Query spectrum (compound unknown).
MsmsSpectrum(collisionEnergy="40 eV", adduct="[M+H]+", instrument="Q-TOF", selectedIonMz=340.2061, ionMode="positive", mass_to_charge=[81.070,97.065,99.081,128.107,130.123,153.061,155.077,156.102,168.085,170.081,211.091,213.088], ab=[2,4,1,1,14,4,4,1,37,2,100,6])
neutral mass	339.1980
precursor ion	C17H30N3O2S+
fragments	211.091 C10H15N2OS+; 168.085 C9H14NS+; 130.123 C7H16NO+
formula	C17H29N3O2S
name	3-[2-(4-tert-butyl-1,3-thiazol-2-yl)ethyl]-1-methyl-1-[(oxan-2-yl)methyl]urea
smiles	CN(CC1CCCCO1)C(=O)NCCc1nc(C(C)(C)C)cs1
